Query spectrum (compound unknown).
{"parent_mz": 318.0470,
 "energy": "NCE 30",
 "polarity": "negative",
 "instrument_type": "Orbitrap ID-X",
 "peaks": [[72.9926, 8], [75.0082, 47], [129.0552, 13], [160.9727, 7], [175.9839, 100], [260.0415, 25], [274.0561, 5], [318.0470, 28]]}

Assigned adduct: [M-H]-. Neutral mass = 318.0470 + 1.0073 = 319.0543 Da.
Formula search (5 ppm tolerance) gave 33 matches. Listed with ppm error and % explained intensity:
C8H13F3N3O5P -0.7 ppm, 100%
C13H16ClFNO3P +0.8 ppm, 100%
C7H18ClN5O3S2 +1.0 ppm, 100%
C9H13ClF3N3O4 -1.2 ppm, 100%
C12H17NO5S2 -1.7 ppm, 100%
Equal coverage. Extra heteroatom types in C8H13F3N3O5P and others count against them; C12H17NO5S2 stands (-1.7 ppm, RDBE 5).
Candidate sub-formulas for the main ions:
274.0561 C11H16NO3S2-, loss of carbon dioxide (CO2)
260.0415 C10H14NO3S2-, loss of C2H2O2
175.9839 C5H6NO2S2-, loss of C7H10O3
160.9727 C5H5O2S2-, loss of C7H11NO3
129.0552 C6H9O3-, loss of C6H7NO2S2
75.0082 C2H3O3-, loss of C10H13NO2S2
72.9926 C2HO3-, loss of C10H15NO2S2
Likely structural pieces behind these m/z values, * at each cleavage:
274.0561 *COC1CCN(S(=O)(=O)c2sccc2C)CC1
260.0415 *OC1CCN(S(=O)(=O)c2sccc2C)CC1
175.9839 *N(*)S(=O)(=O)c1sccc1C
160.9727 *S(=O)(=O)c1sccc1C
The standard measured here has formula C12H17NO5S2 and structure Cc1ccsc1S(=O)(=O)N1CCC(OCC(=O)O)CC1.
